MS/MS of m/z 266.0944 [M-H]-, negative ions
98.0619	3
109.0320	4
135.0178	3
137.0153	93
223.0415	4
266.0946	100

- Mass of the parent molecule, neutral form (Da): 267.1019
- Give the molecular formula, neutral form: C12H14FN3O3
- Note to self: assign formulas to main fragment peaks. 223.0415 C9H6FN3O3-; 137.0153 C6H2FN2O-; 98.0619 C5H8NO-
- Identity: N-(5-fluoropyridin-2-yl)-2-(2-methylmorpholin-4-yl)-2-oxoacetamide
- Assigned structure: Fc1ccc(NC(=O)C(=O)N2CCOC(C)C2)nc1
- Which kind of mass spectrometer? Bruker timsTOF Pro 2
- Energy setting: stepped 20/40/60 eV
- Collision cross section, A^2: 160.7
